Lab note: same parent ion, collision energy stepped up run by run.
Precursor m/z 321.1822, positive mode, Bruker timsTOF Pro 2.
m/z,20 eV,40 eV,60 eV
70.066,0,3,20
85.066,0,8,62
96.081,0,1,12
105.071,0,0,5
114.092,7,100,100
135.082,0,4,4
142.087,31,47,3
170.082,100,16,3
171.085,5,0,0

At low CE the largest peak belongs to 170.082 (C8H12NO3+); by high CE, 114.092 (C6H12NO+) is largest.
ADDUCT	[M+H]+
FORMULA	C17H24N2O4
SMILES	COc1ccccc1CCNC(=O)CN1CCCCC(O)C1=O
